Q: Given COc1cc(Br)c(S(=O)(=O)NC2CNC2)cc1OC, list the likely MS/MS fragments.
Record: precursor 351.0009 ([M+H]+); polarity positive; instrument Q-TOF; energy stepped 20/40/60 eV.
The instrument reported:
(108.0571, 12) (C7H8O+); (156.0246, 11) (C7H8O2S+); (171.9520, 12) (C6H5BrO+); (214.9703, 34) (C8H8BrO2+); (228.9862, 12); (262.9370, 48) (C8H8BrO3S+); (278.9312, 10) (C8H8BrO4S+); (351.0007, 100) (C11H16BrN2O4S+)
Collision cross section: 171.6
